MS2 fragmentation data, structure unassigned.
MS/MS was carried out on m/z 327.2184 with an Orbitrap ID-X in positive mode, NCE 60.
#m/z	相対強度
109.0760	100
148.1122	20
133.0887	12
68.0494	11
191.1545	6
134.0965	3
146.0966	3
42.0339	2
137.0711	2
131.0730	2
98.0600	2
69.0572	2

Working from [M+H]+: M = 327.2184 - 1.0073 = 326.2111 Da.
The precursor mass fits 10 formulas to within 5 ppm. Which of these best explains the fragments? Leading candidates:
C19H26N4O +1.4 ppm, 100%
C16H27FN4O2 -2.1 ppm, 100%
C17H31N2O2P -3.7 ppm, 100%
Fragment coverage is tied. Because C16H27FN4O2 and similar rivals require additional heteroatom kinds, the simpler C19H26N4O is chosen (+1.4 ppm; RDBE 9).
MS2 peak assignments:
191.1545 C12H19N2+, loss of C7H8N2O
148.1122 C10H14N+, loss of C9H13N3O
133.0887 C9H11N+, loss of C10H16N3O
109.0760 C6H9N2+, loss of C13H18N2O
68.0494 C4H6N+, loss of C15H21N3O
Fragmentation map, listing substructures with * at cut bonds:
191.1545 *N1CCN(c2cccc(C)c2C)CC1
109.0760 *Cc1c(C)n[nH]c1C
Spectrum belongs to 2-(3,5-dimethyl-1H-pyrazol-4-yl)-1-[4-(2,3-dimethylphenyl)piperazin-1-yl]ethan-1-one (C19H26N4O); structure given as Cc1cccc(N2CCN(C(=O)Cc3c(C)n[nH]c3C)CC2)c1C.
